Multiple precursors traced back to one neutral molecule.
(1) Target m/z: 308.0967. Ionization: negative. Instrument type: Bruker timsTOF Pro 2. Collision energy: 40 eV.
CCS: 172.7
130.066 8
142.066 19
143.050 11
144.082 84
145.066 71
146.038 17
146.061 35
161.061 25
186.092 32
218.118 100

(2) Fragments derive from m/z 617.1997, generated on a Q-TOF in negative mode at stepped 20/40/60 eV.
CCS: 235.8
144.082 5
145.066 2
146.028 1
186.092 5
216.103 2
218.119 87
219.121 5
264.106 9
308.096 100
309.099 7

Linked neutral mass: 309.1040 from 308.0967 as [M-H]-, 309.1035 from 617.1997 as [2M-H]-
1. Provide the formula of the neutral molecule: C15H19NO4S
2. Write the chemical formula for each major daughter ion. from the [M-H]- precursor, 218.118 C13H16NO2-, 186.092 C12H12NO-, 146.061 C9H8NO-, 145.066 C10H9O-, 144.082 C10H10N-
3. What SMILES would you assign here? COc1ccccc1CCC(=O)NC1(C(=O)O)CCSC1
